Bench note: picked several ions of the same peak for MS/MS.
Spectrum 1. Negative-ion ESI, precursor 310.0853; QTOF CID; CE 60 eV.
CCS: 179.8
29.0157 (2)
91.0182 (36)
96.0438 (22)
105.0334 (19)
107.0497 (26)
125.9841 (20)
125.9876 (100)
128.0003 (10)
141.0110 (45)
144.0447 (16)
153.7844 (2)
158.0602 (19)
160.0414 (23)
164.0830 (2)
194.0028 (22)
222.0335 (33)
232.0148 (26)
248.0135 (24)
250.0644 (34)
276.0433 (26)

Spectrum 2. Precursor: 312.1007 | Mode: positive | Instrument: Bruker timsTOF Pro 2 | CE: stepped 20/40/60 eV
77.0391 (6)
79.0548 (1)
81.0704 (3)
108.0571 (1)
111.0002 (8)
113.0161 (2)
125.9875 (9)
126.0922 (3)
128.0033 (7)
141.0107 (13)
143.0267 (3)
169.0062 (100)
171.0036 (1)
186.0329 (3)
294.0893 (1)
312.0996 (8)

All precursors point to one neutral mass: 311.0926 from 310.0853 as [M-H]-, 311.0934 from 312.1007 as [M+H]+.
1. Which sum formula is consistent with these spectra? C15H18ClNO4
2. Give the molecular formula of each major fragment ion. from the [M+H]+ precursor, 169.0062 C8H6ClO2+; 141.0107 C7H6ClO+; 128.0033 C6H5ClO+; 125.9875 C6H3ClO+; 111.0002 C6H4Cl+
3. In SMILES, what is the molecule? COc1cc(C(=O)NC2CCC(C(=O)O)CC2)ccc1Cl
